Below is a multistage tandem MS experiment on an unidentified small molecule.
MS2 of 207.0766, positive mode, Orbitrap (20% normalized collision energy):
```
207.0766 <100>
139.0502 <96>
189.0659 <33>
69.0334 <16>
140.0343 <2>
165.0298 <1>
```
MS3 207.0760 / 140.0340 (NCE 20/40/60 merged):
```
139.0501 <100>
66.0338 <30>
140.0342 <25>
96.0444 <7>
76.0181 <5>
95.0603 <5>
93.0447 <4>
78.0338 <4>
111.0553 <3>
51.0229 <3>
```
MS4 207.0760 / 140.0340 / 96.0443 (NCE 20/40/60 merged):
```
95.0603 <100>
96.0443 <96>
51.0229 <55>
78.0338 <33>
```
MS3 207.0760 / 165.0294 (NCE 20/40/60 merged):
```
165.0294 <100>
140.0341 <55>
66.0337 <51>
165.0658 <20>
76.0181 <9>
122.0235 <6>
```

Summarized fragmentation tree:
C10H11N2O3+, minus C3H6 gives C7H5N2O3+
Adduct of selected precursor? [M+H]+. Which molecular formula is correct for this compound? C10H10N2O3. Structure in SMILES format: O=C(O)c1ccnc(NC(=O)C2CC2)c1.
